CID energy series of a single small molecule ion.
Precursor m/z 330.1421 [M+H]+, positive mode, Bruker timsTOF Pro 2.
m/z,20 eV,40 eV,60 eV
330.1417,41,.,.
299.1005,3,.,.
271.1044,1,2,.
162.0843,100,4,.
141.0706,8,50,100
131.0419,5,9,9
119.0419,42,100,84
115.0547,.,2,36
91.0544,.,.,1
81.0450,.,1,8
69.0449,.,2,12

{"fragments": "162.0843 C6H10F2N3+, 119.0419 C4H5F2N2+, 69.0449 C3H5N2+", "formula": "C18H17F2N3O", "smiles": "CN(Cc1nccn1C(F)F)C(=O)Cc1ccc2ccccc2c1", "name": "N-{[1-(difluoromethyl)-1H-imidazol-2-yl]methyl}-N-methyl-2-(naphthalen-2-yl)acetamide"}
